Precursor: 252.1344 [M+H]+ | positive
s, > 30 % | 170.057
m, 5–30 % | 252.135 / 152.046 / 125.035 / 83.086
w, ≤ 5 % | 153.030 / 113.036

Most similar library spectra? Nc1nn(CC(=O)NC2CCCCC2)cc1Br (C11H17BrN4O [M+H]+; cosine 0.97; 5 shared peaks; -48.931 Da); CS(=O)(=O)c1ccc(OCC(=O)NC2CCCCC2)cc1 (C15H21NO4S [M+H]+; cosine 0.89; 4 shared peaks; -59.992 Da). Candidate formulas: C12H17N3O3 (+0.5 ppm), C10H19F2N3S (+1.4 ppm), C9H18FN3O4 (-4.0 ppm), C10H22NO4P (-6.1 ppm), C12H20ClF2N (+7.5 ppm); 8 CHNOPSFCl formulas within 10 ppm. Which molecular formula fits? C12H17N3O3. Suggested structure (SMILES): O=C(Cn1cc(C(=O)O)cn1)NC1CCCCC1. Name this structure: 1-[(cyclohexylcarbamoyl)methyl]-1H-pyrazole-4-carboxylic acid. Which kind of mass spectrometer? Bruker timsTOF Pro 2. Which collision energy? 20 eV. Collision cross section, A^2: 163.8.
